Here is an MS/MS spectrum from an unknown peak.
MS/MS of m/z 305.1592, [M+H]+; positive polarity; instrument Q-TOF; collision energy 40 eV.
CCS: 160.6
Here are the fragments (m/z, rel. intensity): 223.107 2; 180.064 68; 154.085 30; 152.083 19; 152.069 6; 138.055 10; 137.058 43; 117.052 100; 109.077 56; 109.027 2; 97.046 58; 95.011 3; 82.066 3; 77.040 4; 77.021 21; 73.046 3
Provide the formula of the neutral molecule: C13H19F3N4O
Structure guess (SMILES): Cn1cc(CCNC(=O)N2CCCC(C(F)(F)F)C2)cn1
So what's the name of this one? N-[2-(1-methyl-1H-pyrazol-4-yl)ethyl]-3-(trifluoromethyl)piperidine-1-carboxamide
